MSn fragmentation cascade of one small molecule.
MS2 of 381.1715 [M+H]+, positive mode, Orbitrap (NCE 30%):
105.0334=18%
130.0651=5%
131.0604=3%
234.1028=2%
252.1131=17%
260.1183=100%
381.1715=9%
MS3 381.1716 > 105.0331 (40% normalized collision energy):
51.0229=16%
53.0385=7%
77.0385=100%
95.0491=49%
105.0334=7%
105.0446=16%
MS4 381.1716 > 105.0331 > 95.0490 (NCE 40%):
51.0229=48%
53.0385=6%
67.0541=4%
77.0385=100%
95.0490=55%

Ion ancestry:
C24H21N4O+ -(C17H16N4)-> C7H5O+
Formula: C24H20N4O
Smiles: O=C(NC(Cc1c[nH]c2ccccc12)c1nc2ccccc2[nH]1)c1ccccc1
